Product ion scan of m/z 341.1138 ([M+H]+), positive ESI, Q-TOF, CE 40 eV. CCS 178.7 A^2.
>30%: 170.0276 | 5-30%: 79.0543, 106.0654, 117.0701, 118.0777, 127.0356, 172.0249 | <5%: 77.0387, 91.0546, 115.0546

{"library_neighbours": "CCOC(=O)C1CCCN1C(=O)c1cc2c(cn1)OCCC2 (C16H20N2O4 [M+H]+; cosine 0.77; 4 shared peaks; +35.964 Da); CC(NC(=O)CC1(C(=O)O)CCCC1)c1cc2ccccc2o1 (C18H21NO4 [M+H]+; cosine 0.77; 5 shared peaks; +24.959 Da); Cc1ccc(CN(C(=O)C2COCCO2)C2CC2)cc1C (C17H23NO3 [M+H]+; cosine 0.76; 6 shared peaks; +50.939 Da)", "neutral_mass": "340.1057", "formula": "C16H18F2N2O2S", "diagnostic_ions": "91.0546 = benzyl/tropylium; 77.0387 = phenyl", "smiles": "CCC(NCc1cc(F)ccc1F)c1cccc(S(N)(=O)=O)c1"}
